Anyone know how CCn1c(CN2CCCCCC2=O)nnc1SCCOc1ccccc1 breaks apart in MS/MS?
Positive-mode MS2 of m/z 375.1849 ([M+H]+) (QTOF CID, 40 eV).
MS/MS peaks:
30-100%	93.0700 [C7H9+]	98.0967 [C6H12N+]	114.0918 [C6H12NO+]	121.0652 [C8H9O+]	126.0918 [C7H12NO+]	140.0281 [C5H6N3S+]	142.0439 [C5H8N3S+]	234.0698 [C11H12N3OS+]	255.1267 [C11H19N4OS+]	262.1016 [C13H16N3OS+]
5-30%	77.0387 [C6H5+]	375.1844 [C19H27N4O2S+]
Ion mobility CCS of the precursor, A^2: 192.3
